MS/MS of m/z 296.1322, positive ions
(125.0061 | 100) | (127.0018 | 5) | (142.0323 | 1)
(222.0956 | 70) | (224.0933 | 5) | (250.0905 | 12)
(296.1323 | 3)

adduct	[M+H]+
formula	C15H21NO3S
fragments	250.0905 C13H16NO2S+, 222.0956 C12H16NOS+, 125.0061 C6H5OS+
rdbe	6
name	ethyl 1-(3-methylthiophene-2-amido)cyclohexane-1-carboxylate
smiles	CCOC(=O)C1(NC(=O)c2sccc2C)CCCCC1
instrument	Bruker timsTOF Pro 2
collision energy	20 eV
ccs	164.8
